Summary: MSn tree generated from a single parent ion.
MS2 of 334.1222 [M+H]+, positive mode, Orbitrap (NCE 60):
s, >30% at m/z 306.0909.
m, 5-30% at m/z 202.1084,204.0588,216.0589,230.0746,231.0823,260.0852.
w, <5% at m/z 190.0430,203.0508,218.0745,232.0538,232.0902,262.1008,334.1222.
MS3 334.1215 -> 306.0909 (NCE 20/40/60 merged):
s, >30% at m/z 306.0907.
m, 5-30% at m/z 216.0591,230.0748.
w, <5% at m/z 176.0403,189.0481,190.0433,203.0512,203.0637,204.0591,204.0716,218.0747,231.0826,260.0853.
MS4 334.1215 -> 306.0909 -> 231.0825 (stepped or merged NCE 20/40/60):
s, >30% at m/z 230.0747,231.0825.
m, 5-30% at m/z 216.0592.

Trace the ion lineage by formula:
C16H20N3O3S+ -(C2H4)-> C14H16N3O3S+ -(C2H3O3)-> C12H13N3S+
1. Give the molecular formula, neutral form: C16H19N3O3S
2. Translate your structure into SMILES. CCOC(=O)C1CCc2sc3ncnc(N4CCOCC4)c3c21
